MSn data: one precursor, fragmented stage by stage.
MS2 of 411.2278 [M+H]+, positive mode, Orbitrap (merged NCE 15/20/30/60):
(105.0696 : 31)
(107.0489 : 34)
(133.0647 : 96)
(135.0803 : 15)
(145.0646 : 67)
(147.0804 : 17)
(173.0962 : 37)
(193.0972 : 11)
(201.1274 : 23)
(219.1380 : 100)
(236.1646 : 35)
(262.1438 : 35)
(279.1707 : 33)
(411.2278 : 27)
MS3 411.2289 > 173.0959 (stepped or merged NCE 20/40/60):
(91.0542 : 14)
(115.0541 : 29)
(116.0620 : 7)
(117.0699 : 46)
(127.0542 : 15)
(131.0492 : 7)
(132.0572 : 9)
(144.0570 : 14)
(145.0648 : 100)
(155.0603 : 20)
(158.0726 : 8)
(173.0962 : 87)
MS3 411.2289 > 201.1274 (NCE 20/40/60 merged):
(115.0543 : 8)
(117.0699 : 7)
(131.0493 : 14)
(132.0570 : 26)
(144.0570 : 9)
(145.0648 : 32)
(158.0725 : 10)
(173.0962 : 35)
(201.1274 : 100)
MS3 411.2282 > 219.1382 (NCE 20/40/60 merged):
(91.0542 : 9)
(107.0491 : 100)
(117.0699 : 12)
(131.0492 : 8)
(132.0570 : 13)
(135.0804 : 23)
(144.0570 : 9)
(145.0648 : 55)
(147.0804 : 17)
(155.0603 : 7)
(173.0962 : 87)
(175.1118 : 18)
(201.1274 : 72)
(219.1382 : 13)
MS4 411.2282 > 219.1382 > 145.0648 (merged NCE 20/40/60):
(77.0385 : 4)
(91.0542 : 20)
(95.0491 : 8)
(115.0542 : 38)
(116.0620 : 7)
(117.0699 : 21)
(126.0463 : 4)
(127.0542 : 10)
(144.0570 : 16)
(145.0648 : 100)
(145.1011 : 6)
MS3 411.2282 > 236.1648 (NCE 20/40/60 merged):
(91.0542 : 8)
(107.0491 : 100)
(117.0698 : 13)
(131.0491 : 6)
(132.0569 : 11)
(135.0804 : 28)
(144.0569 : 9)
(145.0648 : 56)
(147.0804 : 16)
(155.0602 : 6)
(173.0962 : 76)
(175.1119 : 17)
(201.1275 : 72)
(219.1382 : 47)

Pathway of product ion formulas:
C24H31N2O4+ -(C12H18N2O3)-> C12H13O+
C24H31N2O4+ -(C10H14N2O3)-> C14H17O+
C24H31N2O4+ -(C10H12N2O2)-> C14H19O2+ -(C4H10O)-> C10H9O+
C24H31N2O4+ -(C10H9NO2)-> C14H22NO2+
1. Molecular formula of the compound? C24H30N2O4
2. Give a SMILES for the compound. C1(CNC(=O)NC2CCc3c(O)cccc32)(c2ccc(OCC)cc2)CCOCC1
